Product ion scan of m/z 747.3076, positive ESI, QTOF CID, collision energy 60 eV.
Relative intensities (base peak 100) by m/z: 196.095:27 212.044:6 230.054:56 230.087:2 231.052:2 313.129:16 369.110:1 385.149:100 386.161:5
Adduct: [2M+Na]+. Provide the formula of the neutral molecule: C17H22N4O5. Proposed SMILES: Cc1[nH]c2ccnn2c(=O)c1CC(=O)N(CCC(=O)O)CC1CCCO1.
